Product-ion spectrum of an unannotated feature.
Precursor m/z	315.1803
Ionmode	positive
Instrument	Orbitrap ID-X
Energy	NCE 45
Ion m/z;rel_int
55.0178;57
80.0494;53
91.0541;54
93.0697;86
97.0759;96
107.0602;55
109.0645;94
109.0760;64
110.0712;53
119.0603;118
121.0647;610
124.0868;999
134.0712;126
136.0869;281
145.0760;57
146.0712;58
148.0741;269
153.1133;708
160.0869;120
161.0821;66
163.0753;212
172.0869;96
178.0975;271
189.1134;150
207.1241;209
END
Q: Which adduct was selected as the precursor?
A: [M+H]+
Q: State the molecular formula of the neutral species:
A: C17H22N4O2
Q: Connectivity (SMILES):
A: Cc1cccc(OCCC(=O)Nc2cn[nH]c2C2CCNC2)c1
